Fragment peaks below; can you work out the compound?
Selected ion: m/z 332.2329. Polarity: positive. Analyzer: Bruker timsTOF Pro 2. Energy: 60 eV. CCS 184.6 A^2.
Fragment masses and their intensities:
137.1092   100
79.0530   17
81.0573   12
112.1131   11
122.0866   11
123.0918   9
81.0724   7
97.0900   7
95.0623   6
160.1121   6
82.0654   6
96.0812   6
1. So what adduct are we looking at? [M+H]+
2. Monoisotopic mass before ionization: 331.2260
3. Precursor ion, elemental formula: C19H30N3O2+
4. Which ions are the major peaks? 137.1092 C8H13N2+, 81.0573 C5H7N+, 79.0530 C6H7+
5. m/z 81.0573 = C5H7N+
6. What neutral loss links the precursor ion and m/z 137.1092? C11H17NO2
7. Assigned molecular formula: C19H29N3O2
8. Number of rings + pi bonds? 7
9. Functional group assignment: amide; tertiary amine; benzene ring; piperidine
10. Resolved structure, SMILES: CCN(CC)C(=O)c1cccc(NC(=O)CN2CCCCC2C)c1
